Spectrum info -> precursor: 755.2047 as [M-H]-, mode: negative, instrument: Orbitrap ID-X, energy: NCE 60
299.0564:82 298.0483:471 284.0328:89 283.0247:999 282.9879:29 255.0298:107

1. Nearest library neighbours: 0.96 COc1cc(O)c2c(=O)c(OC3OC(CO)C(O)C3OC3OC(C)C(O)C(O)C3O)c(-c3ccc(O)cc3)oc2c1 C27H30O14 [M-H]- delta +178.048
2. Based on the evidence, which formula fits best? C33H40O20
3. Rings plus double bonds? 14
4. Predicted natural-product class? Shikimates and Phenylpropanoids; Flavonoids; Flavonols
5. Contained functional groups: phenol, alcohol, methoxy, glycoside, benzene ring
6. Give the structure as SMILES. COc1cc(O)c2c(=O)c(OC3OC(CO)C(O)C(O)C3OC3OCC(O)(CO)C3O)c(-c3ccc(OC4OC(CO)C(O)C(O)C4O)cc3)oc2c1
7. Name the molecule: Complanatoside b
